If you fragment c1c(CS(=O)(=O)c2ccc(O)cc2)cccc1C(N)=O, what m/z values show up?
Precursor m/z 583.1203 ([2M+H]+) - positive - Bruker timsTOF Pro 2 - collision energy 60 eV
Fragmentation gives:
mz_array = np.array([275.038,152.072,141.001,135.045,134.061,133.029,118.042,106.066,79.055])
intensity_array = np.array([0.13,0.07,0.03,0.02,1.00,0.09,0.06,0.07,0.02])
